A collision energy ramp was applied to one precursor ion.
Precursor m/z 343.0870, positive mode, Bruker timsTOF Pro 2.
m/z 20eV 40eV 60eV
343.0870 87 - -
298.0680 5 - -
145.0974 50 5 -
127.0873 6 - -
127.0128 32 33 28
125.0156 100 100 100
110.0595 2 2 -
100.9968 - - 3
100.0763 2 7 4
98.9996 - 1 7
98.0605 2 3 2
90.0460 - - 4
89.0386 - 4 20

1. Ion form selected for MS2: [M+H]+
2. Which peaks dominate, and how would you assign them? 145.0974 C6H13N2O2+; 125.0156 C7H6Cl+; 89.0386 C7H5+
3. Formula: C15H19ClN2O3S
4. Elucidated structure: NC(=O)C1(O)CCN(C(=O)CSCc2ccc(Cl)cc2)CC1
